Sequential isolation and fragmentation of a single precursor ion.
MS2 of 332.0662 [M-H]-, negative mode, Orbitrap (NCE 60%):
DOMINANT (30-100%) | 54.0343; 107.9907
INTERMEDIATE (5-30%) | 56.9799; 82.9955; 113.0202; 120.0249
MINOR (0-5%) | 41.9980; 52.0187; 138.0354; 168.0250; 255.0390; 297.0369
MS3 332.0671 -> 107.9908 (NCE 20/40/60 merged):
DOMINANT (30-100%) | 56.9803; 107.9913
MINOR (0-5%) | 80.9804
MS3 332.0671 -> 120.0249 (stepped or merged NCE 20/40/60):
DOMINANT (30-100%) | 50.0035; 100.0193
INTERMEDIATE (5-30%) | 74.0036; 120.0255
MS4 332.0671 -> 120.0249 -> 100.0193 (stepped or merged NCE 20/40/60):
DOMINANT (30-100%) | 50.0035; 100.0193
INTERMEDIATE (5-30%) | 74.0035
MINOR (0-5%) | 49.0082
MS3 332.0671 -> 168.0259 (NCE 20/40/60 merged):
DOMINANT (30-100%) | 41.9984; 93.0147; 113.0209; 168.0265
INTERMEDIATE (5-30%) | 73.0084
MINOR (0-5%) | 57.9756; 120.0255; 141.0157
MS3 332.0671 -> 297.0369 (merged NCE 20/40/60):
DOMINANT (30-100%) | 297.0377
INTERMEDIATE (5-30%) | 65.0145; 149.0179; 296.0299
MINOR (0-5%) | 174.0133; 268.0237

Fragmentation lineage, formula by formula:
C16H12F2N3OS- -(C9H9FN2OS)-> C7H3FN- -(FH)-> C7H2N-
C16H12F2N3OS- -(CH4F)-> C15H8FN3OS-
Q: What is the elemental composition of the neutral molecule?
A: C16H13F2N3OS
Q: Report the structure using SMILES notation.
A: c1(CNC(=O)c2cc(-c3cccs3)nn2C)ccc(F)cc1F
